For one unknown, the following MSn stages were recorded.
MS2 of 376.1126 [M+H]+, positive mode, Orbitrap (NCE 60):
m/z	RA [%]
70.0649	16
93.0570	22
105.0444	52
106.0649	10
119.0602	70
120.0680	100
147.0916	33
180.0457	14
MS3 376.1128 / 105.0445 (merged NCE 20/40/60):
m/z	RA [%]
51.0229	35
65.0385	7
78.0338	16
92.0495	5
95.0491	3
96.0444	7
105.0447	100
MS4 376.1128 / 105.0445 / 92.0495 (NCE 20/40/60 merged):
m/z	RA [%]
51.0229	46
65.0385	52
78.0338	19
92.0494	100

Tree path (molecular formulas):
C18H19FN3O3S+, minus C12H14FNO3S gives C6H5N2+
1. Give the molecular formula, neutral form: C18H18FN3O3S
2. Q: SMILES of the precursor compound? Fc1cc2c(cc1S(=O)(=O)N1CCCC1c1cccnc1)CCC(=O)N2
